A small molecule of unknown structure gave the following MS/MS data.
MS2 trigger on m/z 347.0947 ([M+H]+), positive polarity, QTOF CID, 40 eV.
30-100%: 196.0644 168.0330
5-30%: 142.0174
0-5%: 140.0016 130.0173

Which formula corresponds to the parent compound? C13H19ClN4O3S. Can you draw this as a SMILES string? O=S(=O)(C1CCCN(c2ncc(Cl)cn2)C1)N1CCOCC1. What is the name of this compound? 4-{[1-(5-chloropyrimidin-2-yl)piperidin-3-yl]sulfonyl}morpholine.
